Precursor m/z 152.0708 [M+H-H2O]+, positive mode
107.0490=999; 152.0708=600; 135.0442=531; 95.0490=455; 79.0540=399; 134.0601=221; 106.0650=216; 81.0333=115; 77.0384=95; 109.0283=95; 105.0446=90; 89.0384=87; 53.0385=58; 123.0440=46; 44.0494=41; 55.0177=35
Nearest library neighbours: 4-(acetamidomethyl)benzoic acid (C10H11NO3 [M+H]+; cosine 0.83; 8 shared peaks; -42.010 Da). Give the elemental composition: C8H11NO3. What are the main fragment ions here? 135.0442 C8H7O2+, 107.0490 C7H7O+, 95.0490 C6H7O+. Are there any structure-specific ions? 77.0384 = phenyl. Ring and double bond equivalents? 4. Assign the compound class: Benzenediols. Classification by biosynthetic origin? Alkaloids > Tyrosine alkaloids > Phenylethylamines. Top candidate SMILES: NCC(O)c1ccc(O)c(O)c1. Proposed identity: norepinephrine. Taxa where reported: Vicia faba, Portulaca oleracea and 2 more. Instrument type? Orbitrap ID-X. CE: stepped or merged NCE 20/30/60.
